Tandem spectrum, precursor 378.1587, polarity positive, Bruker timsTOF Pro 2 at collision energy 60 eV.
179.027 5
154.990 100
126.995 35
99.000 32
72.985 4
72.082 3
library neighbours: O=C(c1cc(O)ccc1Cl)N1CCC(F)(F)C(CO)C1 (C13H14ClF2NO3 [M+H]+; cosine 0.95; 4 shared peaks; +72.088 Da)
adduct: [M+H]+
candidate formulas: C19H24ClN3O3 (+2.1 ppm), C10H29ClN7O2PS (-4.1 ppm), C12H23N7O5S (+8.7 ppm); 96 CHNOPSFCl formulas within 10 ppm
formula: C19H24ClN3O3
fragments: 154.990 C7H4ClO2+; 126.995 C6H4ClO+; 99.000 C5H4Cl+
smiles: C1CC1c1noc(C(NC(=O)c2cc(Cl)ccc2OC(C)C)C(C)C)n1
